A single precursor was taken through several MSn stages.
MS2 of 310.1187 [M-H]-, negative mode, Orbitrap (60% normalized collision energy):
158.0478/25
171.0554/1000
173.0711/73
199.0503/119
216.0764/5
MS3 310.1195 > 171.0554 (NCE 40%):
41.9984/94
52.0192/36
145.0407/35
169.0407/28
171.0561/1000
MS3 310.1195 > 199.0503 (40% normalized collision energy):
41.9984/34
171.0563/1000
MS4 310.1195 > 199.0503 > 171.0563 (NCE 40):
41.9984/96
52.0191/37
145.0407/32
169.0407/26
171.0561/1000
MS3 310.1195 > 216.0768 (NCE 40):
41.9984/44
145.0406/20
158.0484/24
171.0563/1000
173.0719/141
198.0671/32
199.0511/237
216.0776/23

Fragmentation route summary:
C17H16N3O3- -(C7H9NO2)-> C10H7N2O-
C17H16N3O3- -(C6H9NO)-> C11H7N2O2- -(CO)-> C10H7N2O-
C17H16N3O3- -(C6H6O)-> C11H10N3O2-
1. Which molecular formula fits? C17H17N3O3
2. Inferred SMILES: O=C(CCc1nc(=O)c2ccccc2[nH]1)NCCc1ccco1
